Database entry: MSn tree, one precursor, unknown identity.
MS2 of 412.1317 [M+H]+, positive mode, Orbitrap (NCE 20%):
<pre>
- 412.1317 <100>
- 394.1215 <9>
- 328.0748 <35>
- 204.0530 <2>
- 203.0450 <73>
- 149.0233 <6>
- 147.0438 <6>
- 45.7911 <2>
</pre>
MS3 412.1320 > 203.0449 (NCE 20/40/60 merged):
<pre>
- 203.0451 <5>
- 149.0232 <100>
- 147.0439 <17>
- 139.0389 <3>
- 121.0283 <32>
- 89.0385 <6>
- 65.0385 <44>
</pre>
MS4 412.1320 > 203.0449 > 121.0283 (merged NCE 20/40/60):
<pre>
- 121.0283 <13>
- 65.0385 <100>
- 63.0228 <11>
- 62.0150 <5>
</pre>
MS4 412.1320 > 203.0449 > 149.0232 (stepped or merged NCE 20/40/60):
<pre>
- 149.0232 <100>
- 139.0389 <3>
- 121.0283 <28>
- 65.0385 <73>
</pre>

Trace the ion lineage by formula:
C21H22N3O4S+ -(C11H15NOS)-> C10H7N2O3+ -(C3H2N2O)-> C7H5O2+
C21H22N3O4S+ -(C11H15NOS)-> C10H7N2O3+ -(C2H2N2)-> C8H5O3+
Formula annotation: C21H21N3O4S
Suggested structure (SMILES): CCCCC(=O)Nc1ccc(SCc2nnc(-c3ccc4c(c3)OCO4)o2)cc1
Common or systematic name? N-[4-({[5-(2H-1,3-BENZODIOXOL-5-YL)-1,3,4-OXADIAZOL-2-YL]METHYL}SULFANYL)PHENYL]PENTANAMIDE
